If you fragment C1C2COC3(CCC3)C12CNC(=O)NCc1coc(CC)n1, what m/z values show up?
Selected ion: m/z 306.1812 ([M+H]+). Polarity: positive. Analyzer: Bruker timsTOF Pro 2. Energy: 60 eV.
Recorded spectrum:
77.039|186 <C6H5+>; 79.055|124 <C6H7+>; 80.051|40 <C5H6N+>; 81.071|50 <C6H9+>; 82.066|999 <C5H8N+>; 91.055|679 <C7H7+>; 93.058|35 <C6H7N+>; 93.071|39 <C7H9+>; 95.074|51 <C6H9N+>; 103.056|87 <C8H7+>; 104.063|38 <C8H8+>; 106.066|39 <C7H8N+>; 108.082|50 <C7H10N+>; 110.061|329 <C6H8NO+>; 115.055|39; 117.071|43 <C9H9+>
